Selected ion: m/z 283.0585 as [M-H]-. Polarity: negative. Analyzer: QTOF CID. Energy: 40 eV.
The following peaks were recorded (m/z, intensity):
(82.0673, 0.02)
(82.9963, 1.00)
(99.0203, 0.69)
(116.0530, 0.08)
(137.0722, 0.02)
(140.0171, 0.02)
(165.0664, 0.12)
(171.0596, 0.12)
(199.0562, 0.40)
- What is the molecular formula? C12H16N2O2S2
- Canonical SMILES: C1CCSC1CNC(=O)CNC(=O)c1cccs1
